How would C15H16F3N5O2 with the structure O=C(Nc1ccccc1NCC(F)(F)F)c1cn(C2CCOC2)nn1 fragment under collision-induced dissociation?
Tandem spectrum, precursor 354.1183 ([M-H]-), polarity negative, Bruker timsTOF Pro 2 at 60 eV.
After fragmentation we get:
- 102.034,20 = C7H4N-
- 117.047,61
- 127.030,22 = C8H3N2-
- 131.061,5 = C8H7N2-
- 141.046,13
- 143.064,4
- 145.040,56 = C8H5N2O-
- 147.037,36 = C8H4FN2-
- 153.046,100
- 155.063,5
- 166.040,12
- 167.051,6
- 169.040,6
- 172.051,19 = C9H6N3O-
- 173.053,49
- 195.042,5
Collision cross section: 186.0
